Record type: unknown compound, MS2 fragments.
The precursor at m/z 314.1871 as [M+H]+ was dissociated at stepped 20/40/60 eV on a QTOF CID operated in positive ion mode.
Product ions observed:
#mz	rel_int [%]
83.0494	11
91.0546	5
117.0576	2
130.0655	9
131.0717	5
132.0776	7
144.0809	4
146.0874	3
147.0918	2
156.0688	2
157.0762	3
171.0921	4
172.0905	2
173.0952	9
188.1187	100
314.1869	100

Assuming [M+H]+, subtracting the adduct gives 314.1871 - 1.0073 = 313.1798 Da for the neutral.
The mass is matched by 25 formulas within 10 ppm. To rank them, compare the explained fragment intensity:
C18H23N3O2 +2.5 ppm, 94%
C8H21F2N9O2 +3.8 ppm, 86%
C11H20FN9O +7.5 ppm, 86%
C11H23N9S +0.4 ppm, 81%
C13H21F2N7 -9.0 ppm, 79%
In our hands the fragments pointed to C18H23N3O2: +2.5 ppm, RDBE 9.
Subformula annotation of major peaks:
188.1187 C11H14N3+, loss of C7H10O2
171.0921 C11H11N2+, loss of C7H13NO2
157.0762 C10H9N2+, loss of C8H15NO2
91.0546 C7H7+, loss of C11H17N3O2
83.0494 C5H7O+, loss of C13H17N3O
Confirmed: c1ccc(-c2cc(NC(=O)CC3CCOCC3)n(C)n2)c(C)c1 (C18H23N3O2).
